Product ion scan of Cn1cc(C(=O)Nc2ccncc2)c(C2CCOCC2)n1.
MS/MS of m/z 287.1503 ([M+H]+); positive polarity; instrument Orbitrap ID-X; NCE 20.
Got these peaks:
96.0444; 20%
147.0918; 19%
165.1025; 8%
193.0974; 74%
287.1507; 100%
